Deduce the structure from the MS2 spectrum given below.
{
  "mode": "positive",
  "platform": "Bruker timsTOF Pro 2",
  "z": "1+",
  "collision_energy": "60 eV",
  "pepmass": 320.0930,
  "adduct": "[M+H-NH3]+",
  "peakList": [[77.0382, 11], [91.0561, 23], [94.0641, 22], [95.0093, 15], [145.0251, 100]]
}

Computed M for [M+H-NH3]+: 320.0930 + 16.0193 = 336.1123
Candidates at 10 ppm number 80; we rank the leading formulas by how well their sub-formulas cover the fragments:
C12H13F5N6 +0.3 ppm, 100%
C14H19F3N2O2S +1.0 ppm, 100%
C9H14F6N6O -3.1 ppm, 100%
C10H21N6O3PS -3.2 ppm, 100%
On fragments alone C14H19F3N2O2S and C12H13F5N6 are a draw. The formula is C14H19F3N2O2S (+1.0 ppm, RDBE 5).
What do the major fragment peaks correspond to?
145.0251 C7H4F3+, loss of C7H13NO2S
94.0641 C6H8N+, loss of C8H9F3O2S
77.0382 C6H5+, loss of C8H12F3NO2S; phenyl
Fragments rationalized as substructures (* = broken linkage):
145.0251 *c1ccc(C(F)(F)F)cc1
77.0382 *c1ccc(*)cc1
Identified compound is 1-{1-[4-(trifluoromethyl)benzenesulfonyl]piperidin-3-yl}ethan-1-amine; C14H19F3N2O2S; CC(N)C1CCCN(S(=O)(=O)c2ccc(C(F)(F)F)cc2)C1
